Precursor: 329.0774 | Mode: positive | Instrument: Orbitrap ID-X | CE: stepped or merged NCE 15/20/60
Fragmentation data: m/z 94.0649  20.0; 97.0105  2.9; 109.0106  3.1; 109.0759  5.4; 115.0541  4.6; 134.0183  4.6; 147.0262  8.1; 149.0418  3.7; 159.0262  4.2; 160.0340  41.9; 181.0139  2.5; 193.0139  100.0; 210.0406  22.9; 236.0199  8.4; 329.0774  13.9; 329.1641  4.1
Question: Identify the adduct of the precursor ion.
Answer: [M+H]+
Question: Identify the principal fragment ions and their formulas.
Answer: 210.0406 C10H12NS2+; 193.0139 C10H9S2+; 94.0649 C6H8N+
Question: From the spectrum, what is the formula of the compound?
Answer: C17H16N2OS2
Question: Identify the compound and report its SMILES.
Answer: O=C(NCCc1ccc(-c2cccs2)s1)Nc1ccccc1
Question: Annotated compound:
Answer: 3-(2-{[2,2'-bithiophene]-5-yl}ethyl)-1-phenylurea
